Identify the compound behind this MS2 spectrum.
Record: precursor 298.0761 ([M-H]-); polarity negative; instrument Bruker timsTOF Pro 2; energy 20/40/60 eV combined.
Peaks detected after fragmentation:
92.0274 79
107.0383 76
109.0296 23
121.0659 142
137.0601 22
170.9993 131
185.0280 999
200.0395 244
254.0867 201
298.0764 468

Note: [M-H]- assumed; M = 298.0761 + 1.0073 = 299.0834 Da.
Got 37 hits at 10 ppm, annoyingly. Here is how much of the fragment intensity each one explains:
C13H17NO5S +2.1 ppm, 100%
C15H14N3O2P +3.4 ppm, 100%
C10H15F2NO7 +5.7 ppm, 100%
Peak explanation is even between C13H17NO5S and C15H14N3O2P. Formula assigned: C13H17NO5S (+2.1 ppm, RDBE 6).
Given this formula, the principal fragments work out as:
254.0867 C12H16NO3S-, loss of carbon dioxide (CO2)
200.0395 C8H10NO3S-, loss of C5H6O2
185.0280 C8H9O3S-, loss of C5H7NO2
170.9993 C6H5NO3S-, loss of C7H11O2
121.0659 C8H9O-, loss of C5H7NO4S
Each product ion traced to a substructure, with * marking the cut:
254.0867 *C1CC(NS(=O)(=O)c2cccc(OCC)c2)C1
200.0395 *NS(=O)(=O)c1cccc(OCC)c1
185.0280 *S(=O)(=O)c1cccc(OCC)c1
170.9993 *NS(=O)(=O)c1cccc(O*)c1
Formula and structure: C13H17NO5S; CCOc1cccc(S(=O)(=O)NC2CC(C(=O)O)C2)c1
